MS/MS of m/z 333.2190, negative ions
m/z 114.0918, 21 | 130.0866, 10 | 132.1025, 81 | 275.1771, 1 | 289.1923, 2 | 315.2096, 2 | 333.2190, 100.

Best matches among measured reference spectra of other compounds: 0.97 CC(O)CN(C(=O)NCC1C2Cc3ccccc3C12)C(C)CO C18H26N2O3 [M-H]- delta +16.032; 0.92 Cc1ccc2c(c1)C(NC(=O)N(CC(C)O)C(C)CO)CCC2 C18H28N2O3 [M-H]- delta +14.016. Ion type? [M-H]-. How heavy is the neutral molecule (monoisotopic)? 334.2256. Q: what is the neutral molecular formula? C19H30N2O3. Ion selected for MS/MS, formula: C19H29N2O3-. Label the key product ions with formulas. 132.1025 C6H14NO2-, 130.0866 C6H12NO2-, 114.0918 C6H12NO-. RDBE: 6. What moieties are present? alcohol, urea, benzene ring. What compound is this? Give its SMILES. CC(O)CN(C(=O)NC1CCC(c2ccccc2)CC1)C(C)CO. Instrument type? Bruker timsTOF Pro 2. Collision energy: 20 eV. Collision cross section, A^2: 194.9.
